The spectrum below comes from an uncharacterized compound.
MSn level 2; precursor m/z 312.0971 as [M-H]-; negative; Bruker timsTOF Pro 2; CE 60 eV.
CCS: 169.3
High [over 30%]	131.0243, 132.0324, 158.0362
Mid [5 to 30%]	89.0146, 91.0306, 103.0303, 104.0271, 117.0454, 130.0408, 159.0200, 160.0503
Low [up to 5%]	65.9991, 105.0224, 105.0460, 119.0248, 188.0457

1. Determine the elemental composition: C14H14F3N3O2
2. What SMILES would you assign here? CC1(CC(F)(F)F)CN(C(=O)c2c[nH]nc2-c2ccoc2)C1
